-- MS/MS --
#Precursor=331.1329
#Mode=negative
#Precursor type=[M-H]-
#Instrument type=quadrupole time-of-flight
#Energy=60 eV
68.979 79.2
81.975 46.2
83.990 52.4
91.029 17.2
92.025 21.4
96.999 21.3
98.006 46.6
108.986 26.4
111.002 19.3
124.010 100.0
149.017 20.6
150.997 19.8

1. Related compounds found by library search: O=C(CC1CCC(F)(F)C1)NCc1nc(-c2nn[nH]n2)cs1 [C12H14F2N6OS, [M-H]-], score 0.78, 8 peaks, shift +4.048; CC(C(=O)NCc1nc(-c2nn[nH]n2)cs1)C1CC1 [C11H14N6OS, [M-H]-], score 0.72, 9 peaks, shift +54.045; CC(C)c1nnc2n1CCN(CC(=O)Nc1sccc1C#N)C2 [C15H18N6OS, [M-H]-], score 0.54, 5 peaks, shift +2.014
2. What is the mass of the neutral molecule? 332.1419
3. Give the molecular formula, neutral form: C15H20N6OS
4. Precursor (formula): C15H19N6OS-
5. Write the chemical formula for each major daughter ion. 124.010 C5H4N2S-, 83.990 C3H2NS-, 68.979 C3HS-
6. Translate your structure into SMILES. n1n[nH]nc1-c1csc(CNC(=O)C2C(C=C(C)C)C2(C)C)n1
